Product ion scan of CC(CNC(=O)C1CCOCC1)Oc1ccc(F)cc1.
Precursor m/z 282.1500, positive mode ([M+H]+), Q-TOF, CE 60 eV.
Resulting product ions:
strong (>30%): 65.0396 67.0546 [C5H7+] 85.0654 [C5H9O+] 95.0304 [C6H4F+] 95.0487 [C6H7O+]
medium (5-30%): 84.0474 95.0738 [C6H9N+]
